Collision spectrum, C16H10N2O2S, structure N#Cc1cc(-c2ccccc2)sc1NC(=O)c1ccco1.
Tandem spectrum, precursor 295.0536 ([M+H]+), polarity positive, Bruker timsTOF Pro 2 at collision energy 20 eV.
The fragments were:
95.0133 : 1.00 (C5H3O2+), 199.0326 : 0.06 (C11H7N2S+), 227.0277 : 0.14 (C12H7N2OS+), 252.0477 : 0.03 (C15H10NOS+), 267.0590 : 0.06 (C15H11N2OS+), 277.0433 : 0.51 (C16H9N2OS+), 295.0538 : 0.69 (C16H11N2O2S+)
CCS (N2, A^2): 166.6
